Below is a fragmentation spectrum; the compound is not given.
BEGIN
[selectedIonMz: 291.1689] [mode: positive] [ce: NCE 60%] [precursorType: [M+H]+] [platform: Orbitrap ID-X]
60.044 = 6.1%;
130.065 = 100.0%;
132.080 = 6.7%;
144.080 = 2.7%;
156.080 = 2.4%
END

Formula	C16H22N2O3
Name	Boc-d-tryptophanol
Smiles	CC(C)(C)OC(=O)NC(CO)Cc1c[nH]c2ccccc12
